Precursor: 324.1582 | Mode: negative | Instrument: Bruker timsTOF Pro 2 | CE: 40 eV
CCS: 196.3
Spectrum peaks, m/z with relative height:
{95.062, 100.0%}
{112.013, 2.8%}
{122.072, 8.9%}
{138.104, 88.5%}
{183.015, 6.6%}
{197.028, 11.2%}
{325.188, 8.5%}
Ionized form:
[M-H]-
Anyone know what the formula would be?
C16H19N7O
Which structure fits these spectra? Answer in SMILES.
Cc1cc(CC(C)NC(=O)Nc2cnn(-c3ccccn3)c2)n[nH]1
Substance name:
3-[1-(5-methyl-1H-pyrazol-3-yl)propan-2-yl]-1-[1-(pyridin-2-yl)-1H-pyrazol-4-yl]urea
